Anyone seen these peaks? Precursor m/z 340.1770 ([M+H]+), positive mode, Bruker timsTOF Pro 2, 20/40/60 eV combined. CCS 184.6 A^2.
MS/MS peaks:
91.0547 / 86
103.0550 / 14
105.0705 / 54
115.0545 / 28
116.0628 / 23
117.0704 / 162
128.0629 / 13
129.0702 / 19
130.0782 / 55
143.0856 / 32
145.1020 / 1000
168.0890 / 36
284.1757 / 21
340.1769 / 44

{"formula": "C18H21N5O2", "smiles": "CC1(C(=O)N2CC(n3cc(C(N)=O)nn3)C2)CCCc2ccccc21"}
